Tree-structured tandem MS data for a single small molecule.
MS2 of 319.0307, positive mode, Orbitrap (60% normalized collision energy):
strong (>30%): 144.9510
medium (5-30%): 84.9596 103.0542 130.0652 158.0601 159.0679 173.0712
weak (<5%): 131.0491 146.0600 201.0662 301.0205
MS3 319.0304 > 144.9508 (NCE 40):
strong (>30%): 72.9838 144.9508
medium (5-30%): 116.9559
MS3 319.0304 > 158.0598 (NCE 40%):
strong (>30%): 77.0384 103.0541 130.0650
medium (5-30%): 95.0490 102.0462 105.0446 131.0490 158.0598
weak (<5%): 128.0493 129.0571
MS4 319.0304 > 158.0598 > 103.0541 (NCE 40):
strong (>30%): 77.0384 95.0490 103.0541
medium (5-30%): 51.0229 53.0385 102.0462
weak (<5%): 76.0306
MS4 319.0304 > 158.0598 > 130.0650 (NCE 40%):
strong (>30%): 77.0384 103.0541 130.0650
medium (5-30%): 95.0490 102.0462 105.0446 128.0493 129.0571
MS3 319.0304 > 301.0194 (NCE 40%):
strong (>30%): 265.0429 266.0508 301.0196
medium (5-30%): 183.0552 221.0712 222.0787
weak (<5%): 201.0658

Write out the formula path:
C15H12ClN2O2S+ -(C10H10N2O)-> C5H2ClOS+
C15H12ClN2O2S+ -(C5H4ClNOS)-> C10H8NO+ -(C2HNO)-> C8H7+
C15H12ClN2O2S+ -(C5H4ClNOS)-> C10H8NO+ -(CO)-> C9H8N+
C15H12ClN2O2S+ -(H2O)-> C15H10ClN2OS+
adduct: [M+H]+
formula: C15H11ClN2O2S
smiles: O=C(NCc1cncc(-c2ccoc2)c1)c1ccc(Cl)s1
